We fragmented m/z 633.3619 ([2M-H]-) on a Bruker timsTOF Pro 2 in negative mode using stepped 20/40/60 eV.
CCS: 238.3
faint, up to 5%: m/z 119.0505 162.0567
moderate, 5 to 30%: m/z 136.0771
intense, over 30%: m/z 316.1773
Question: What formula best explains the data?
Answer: C16H23N5O2
Question: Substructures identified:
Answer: phenol, tertiary amine, urea, benzene ring, pyrazole
Question: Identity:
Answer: 3-{1-[2-(dimethylamino)ethyl]-1H-pyrazol-3-yl}-1-[(1S)-1-(3-hydroxyphenyl)ethyl]urea
Question: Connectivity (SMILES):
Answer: CC(NC(=O)Nc1ccn(CCN(C)C)n1)c1cccc(O)c1
